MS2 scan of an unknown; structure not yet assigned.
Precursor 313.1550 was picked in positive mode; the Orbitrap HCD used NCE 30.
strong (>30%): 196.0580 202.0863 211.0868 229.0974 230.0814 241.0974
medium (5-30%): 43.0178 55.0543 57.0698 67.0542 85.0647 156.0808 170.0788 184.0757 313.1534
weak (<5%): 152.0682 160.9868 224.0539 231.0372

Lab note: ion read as [M+H]+, so M = 313.1550 - 1.0073 = 312.1477 Da.
Filtering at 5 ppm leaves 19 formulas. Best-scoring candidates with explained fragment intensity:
C10H22ClFN6O2 +0.1 ppm, 80%
C9H22FN6O3P +0.7 ppm, 86%
C18H20N2O3 +1.1 ppm, 86%
C8H18F2N8O3 +2.3 ppm, 86%
Candidate C18H20N2O3 preferred (+1.1 ppm, RDBE 10); candidates such as C8H18F2N8O3 achieve the same coverage only with more heteroatom kinds.
Fragments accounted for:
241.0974 C14H13N2O2+, loss of C4H8O
229.0974 C13H13N2O2+, loss of C5H8O
211.0868 C13H11N2O+, loss of C5H10O2
184.0757 C12H10NO+, loss of C6H11NO2
85.0647 C5H9O+, loss of C13H12N2O2
67.0542 C5H7+, loss of C13H14N2O3
57.0698 C4H9+, loss of C14H12N2O3; butyl cation
In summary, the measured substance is COc1ccccc1-c1ccc(C(=O)NC2CCOCC2)nc1, of composition C18H20N2O3.
